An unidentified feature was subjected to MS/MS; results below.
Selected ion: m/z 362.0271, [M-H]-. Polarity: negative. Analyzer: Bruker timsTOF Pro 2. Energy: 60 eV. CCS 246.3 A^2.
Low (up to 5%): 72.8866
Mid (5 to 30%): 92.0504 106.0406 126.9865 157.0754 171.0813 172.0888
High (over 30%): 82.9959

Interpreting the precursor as [M-H]- gives M = 362.0271 + 1.0073, i.e. 363.0344 Da.
10 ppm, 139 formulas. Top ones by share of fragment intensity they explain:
C10H11ClF5N5S 0.0 ppm, 99%
C15H13N3O4S2 -1.0 ppm, 99%
C9H12F3N3O7S -1.2 ppm, 99%
C10H14ClN7O2S2 +1.3 ppm, 99%
C7H10Cl2F3N9O +1.7 ppm, 99%
Rather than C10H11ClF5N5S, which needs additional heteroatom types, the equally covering C15H13N3O4S2 is selected (-1.0 ppm, RDBE 11).
My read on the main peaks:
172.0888 C10H10N3-, loss of C5H2O4S2
157.0754 C10H9N2-, loss of C5H3NO4S2
126.9865 C5H3O2S-, loss of C10H9N3O2S
82.9959 C4H3S-, loss of C11H9N3O4S
Substructures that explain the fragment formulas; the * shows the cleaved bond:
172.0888 *Nc1cc(C)n(-c2ccccc2)n1
157.0754 *c1cc(C)n(-c2ccccc2)n1
126.9865 *c1ccc(C(=O)O)s1
82.9959 *c1ccc(*)s1
Assigned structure c1(C)cc(NS(=O)(=O)c2ccc(C(=O)O)s2)nn1-c1ccccc1; molecular formula C15H13N3O4S2.
Other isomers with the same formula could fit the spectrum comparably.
